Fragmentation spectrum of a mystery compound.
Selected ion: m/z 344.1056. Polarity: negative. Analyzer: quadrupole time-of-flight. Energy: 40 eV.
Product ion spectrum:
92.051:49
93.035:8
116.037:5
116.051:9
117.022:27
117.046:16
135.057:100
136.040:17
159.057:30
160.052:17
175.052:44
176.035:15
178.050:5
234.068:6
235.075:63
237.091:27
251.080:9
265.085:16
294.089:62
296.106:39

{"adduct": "[M-H]-", "formula": "C17H16FN3O4", "name": "methyl 3-({[(4-carbamoylphenyl)carbamoyl]methyl}amino)-4-fluorobenzoate", "smiles": "COC(=O)c1ccc(F)c(NCC(=O)Nc2ccc(C(N)=O)cc2)c1"}
